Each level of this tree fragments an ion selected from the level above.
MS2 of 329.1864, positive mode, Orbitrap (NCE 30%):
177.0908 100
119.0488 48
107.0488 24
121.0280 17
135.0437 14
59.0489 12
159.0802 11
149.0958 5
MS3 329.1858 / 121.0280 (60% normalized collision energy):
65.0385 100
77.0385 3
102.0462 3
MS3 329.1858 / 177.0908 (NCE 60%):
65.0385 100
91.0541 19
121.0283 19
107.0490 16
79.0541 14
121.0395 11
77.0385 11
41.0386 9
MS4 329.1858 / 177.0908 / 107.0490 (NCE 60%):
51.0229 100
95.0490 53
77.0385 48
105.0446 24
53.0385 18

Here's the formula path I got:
C19H25N2O3+, minus C12H20N2O gives C7H5O2+
C19H25N2O3+, minus C8H12N2O gives C11H13O2+, minus C4H6O gives C7H7O+
By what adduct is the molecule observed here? [M+H]+. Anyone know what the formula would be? C19H24N2O3. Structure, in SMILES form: CCCCOc1ccccc1C(=O)Nc1onc2c1CC(C)CC2. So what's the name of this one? 2-butoxy-N-(5-methyl-4,5,6,7-tetrahydro-2,1-benzoxazol-3-yl)benzamide.
